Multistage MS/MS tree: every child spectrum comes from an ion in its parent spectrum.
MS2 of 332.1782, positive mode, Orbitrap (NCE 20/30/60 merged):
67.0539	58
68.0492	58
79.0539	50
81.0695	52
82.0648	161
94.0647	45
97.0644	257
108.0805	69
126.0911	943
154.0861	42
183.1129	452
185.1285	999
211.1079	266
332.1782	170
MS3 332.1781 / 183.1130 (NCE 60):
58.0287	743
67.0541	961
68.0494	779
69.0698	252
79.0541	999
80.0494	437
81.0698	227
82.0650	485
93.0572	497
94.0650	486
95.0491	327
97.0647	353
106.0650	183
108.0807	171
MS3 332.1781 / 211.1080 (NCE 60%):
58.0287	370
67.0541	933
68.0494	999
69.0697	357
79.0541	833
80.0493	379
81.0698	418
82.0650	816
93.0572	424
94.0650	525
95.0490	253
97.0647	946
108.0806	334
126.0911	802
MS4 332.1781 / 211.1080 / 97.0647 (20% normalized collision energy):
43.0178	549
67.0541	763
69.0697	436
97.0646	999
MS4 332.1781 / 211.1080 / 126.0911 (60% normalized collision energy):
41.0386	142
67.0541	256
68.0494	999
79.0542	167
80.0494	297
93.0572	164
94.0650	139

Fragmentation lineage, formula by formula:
C15H24F2N3O3+, minus C6H9F2NO gives C9H15N2O2+
C15H24F2N3O3+, minus C5H9F2N gives C10H15N2O3+, minus C4H6N2O2 gives C6H9O+
C15H24F2N3O3+, minus C5H9F2N gives C10H15N2O3+, minus C3H3NO2 gives C7H12NO+
{"adduct": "[M+H]+", "formula": "C15H23F2N3O3", "smiles": "C1(F)(F)CCC(NC(=O)N2CC3COCCC3(C(=O)NC)C2)C1"}
